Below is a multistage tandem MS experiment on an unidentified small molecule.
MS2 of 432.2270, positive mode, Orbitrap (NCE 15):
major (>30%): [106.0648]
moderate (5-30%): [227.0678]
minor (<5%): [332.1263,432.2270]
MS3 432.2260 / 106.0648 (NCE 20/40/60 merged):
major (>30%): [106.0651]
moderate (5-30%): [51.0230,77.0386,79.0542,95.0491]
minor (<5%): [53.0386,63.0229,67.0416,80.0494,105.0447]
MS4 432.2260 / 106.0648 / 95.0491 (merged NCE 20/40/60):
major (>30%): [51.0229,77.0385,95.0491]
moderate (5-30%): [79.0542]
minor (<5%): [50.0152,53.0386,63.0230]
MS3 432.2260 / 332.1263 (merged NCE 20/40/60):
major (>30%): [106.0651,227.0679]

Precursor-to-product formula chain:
C22H26N9O+, minus C15H18N8O gives C7H8N+
C22H26N9O+, minus C5H12N2 gives C17H14N7O+
Q: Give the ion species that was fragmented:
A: [M+H]+
Q: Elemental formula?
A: C22H25N9O
Q: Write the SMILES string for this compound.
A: CN1CCN(Cc2ccc(NC(=O)c3[nH]ncc3Nc3ncnc4[nH]ccc34)cc2)CC1
